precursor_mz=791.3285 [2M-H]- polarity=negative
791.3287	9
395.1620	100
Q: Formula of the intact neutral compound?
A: C22H24N2O5
Q: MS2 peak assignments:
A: 395.1620 C22H23N2O5-
Q: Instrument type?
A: Bruker timsTOF Pro 2
Q: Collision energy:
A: 20 eV
Q: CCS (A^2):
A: 270.5
